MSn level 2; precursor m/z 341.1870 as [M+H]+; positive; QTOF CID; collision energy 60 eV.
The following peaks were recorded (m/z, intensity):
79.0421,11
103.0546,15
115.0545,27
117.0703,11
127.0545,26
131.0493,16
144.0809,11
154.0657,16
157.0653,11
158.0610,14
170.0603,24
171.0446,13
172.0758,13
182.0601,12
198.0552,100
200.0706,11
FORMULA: C20H24N2O3
SMILES: CC(CO)C1CCN(C(=O)c2cnccc2Oc2ccccc2)CC1
